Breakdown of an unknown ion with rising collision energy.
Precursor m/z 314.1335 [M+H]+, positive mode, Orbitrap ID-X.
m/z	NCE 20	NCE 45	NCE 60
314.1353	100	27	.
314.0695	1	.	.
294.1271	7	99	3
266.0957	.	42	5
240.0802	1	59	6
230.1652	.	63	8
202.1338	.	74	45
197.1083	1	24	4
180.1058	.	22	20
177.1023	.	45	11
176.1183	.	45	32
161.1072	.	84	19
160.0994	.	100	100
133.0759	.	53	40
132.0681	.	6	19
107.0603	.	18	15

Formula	C14H20FN3O2S
Smiles	O=S(=O)(c1ccnc(N2CCCC(F)C2)c1)N1CCCC1
